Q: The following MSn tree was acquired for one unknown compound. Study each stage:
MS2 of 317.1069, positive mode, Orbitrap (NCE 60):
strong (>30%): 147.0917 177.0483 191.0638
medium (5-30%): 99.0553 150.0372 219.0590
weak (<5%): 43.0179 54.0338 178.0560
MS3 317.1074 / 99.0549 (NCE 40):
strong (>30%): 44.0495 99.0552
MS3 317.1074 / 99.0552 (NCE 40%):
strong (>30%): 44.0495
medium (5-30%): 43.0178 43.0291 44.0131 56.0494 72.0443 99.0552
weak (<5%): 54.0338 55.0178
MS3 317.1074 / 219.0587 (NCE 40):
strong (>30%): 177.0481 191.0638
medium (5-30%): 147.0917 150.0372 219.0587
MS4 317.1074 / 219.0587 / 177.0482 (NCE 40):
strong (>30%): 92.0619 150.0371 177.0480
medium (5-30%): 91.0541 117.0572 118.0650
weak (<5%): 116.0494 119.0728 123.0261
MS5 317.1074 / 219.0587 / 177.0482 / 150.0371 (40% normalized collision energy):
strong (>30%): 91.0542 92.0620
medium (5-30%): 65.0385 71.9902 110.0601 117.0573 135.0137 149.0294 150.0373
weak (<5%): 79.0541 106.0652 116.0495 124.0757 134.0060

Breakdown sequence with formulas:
C15H17N4O2S+, minus C11H10N2OS gives C4H7N2O+
C15H17N4O2S+, minus C11H10N2OS gives C4H7N2O+
C15H17N4O2S+, minus C4H6N2O gives C11H11N2OS+, minus C2H2O gives C9H9N2S+, minus CHN gives C8H8NS+
1. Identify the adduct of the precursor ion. [M+H]+
2. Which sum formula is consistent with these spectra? C15H16N4O2S
3. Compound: 2-[(5,6-dimethyl-1H-benzimidazol-2-yl)sulfanyl]-N-(5-methyl-1,2-oxazol-3-yl)acetamide
4. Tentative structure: Cc1cc(NC(=O)CSc2nc3cc(C)c(C)cc3[nH]2)no1
